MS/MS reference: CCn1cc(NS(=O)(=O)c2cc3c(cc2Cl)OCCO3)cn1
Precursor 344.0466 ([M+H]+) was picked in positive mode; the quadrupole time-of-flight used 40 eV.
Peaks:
peak_mz	69.0450	83.0606	84.0681	96.0559	110.0715	140.9744	145.0758	169.0056	185.0007	192.1129	198.0324	201.0651	216.9726	344.0466
RA	8	4	4	100	73	7	3	29	10	3	2	3	13	3
